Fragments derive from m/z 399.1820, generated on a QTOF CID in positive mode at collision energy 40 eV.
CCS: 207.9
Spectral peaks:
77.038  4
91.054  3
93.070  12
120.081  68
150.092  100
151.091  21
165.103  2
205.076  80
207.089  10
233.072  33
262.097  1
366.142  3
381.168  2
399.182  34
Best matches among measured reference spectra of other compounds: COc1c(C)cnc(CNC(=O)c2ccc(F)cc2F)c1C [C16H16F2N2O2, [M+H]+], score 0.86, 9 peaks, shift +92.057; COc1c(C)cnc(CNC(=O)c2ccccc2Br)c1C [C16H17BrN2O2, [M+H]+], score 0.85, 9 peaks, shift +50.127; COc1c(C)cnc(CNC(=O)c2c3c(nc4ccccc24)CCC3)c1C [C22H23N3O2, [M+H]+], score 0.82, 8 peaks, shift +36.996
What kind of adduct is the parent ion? [M+H]+
Possible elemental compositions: C24H22N4O2 (+1.1 ppm), C17H31FO7S (-6.9 ppm), C19H20F2N8 (-8.0 ppm); 104 CHNOPSFCl formulas within 10 ppm
Which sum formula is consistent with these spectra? C24H22N4O2
Determine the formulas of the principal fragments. 233.072 C15H9N2O+; 205.076 C14H9N2+; 150.092 C9H12NO+; 120.081 C8H10N+; 77.038 C6H5+
Translate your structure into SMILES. COc1c(C)cnc(CNC(=O)c2cc(-c3ccncc3)nc3ccccc23)c1C
